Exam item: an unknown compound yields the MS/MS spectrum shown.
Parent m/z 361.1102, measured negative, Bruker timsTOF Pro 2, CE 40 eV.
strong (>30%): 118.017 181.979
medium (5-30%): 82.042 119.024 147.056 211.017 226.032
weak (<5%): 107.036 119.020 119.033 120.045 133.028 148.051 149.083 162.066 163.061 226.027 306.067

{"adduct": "[M-H]-", "formula": "C15H18N6O3S", "smiles": "CCc1noc2ncc(S(=O)(=O)NC3CCCn4nc(C)nc43)cc12"}
